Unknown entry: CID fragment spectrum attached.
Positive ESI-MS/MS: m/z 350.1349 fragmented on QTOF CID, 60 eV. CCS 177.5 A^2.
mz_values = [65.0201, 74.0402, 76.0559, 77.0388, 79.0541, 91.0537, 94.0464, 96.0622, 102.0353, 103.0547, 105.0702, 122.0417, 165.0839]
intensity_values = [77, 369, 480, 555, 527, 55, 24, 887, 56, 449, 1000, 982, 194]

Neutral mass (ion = [M+H]+): 350.1349 - 1.0073 = 349.1276 Da.
Elemental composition C14H21F2N3O3S (+1.3 ppm, RDBE 5), picked from 74 formulas within 10 ppm.
Main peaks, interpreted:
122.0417 C4H6F2NO+, loss of C10H16N2O2S
105.0702 C8H9+, loss of C6H13F2N3O3S
103.0547 C8H7+, loss of C6H15F2N3O3S
96.0622 C3H8F2N+, loss of C11H14N2O3S
77.0388 C6H5+, loss of C8H17F2N3O3S; phenyl
76.0559 C3H7FN+, loss of C11H15FN2O3S
74.0402 C3H5FN+, loss of C11H17FN2O3S
Record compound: 3-(2,2-difluoroethyl)-1-[2-(2,5-dimethylbenzenesulfonamido)ethyl]-3-methylurea [C14H21F2N3O3S] Cc1ccc(C)c(S(=O)(=O)NCCNC(=O)N(C)CC(F)F)c1
